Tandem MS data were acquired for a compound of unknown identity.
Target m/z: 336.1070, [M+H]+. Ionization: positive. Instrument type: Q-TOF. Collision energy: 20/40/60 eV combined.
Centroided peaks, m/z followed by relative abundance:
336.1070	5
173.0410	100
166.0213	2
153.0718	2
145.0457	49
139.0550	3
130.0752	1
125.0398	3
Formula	C17H18FNO3S
Smiles	CS(=O)(=O)C1CCCN(C(=O)c2ccc(F)c3ccccc23)C1
